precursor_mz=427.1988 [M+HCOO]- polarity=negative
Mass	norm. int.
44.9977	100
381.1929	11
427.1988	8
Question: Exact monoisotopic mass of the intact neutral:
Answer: 382.2005
Question: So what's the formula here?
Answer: C21H26N4O3
Question: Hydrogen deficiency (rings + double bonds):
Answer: 11
Question: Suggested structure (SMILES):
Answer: c1(Oc2ccccc2)ccccc1CNC(=O)N1CCCC(CNC(N)=O)C1
Question: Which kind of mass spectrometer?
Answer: Orbitrap ID-X
Question: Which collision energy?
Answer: NCE 15
